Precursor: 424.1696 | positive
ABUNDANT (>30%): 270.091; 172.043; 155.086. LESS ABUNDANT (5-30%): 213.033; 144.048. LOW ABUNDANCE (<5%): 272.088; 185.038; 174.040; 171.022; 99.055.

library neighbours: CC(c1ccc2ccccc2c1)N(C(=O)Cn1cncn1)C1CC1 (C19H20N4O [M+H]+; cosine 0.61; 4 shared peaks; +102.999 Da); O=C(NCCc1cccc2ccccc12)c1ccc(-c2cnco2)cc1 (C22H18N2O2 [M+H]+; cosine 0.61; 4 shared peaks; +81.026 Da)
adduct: [M+H]+
neutral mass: 423.1617
formula: C23H25N3O3S
fragments: 213.033 C8H9N2O3S+, 172.043 C7H10NO2S+, 155.086 C12H11+, 144.048 C6H10NOS+
smiles: Cc1cc(NC(=O)CSCC(=O)N(C2CC2)C(C)c2cccc3ccccc23)no1
instrument: Bruker timsTOF Pro 2
collision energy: 20 eV
ccs: 195.1
